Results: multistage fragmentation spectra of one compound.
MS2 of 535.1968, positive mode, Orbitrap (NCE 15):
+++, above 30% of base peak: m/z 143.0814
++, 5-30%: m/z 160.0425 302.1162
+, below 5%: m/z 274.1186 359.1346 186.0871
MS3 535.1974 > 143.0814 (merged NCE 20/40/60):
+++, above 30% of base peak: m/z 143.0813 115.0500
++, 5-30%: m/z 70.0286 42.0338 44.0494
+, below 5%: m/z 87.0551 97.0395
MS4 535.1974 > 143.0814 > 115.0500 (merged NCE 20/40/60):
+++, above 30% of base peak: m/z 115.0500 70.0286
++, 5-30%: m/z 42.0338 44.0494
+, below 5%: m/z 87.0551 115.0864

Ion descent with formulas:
C23H31N6O7S+ -(C17H20N4O5S)-> C6H11N2O2+ -(C2H4)-> C4H7N2O2+
adduct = [M+NH4]+
formula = C23H27N5O7S
class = Amino acids, peptides, and analogues
smiles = C12SC(C)(C)C(C(=O)O)N1C(=O)C2NC(=O)C(NC(=O)N1CCN(CC)C(=O)C1=O)c1ccccc1
name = piperacillin
